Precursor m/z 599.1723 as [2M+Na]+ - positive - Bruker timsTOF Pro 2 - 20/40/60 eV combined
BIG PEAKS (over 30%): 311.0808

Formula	C15H13FN2O3
Precursor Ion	C30H26F2N4NaO6+
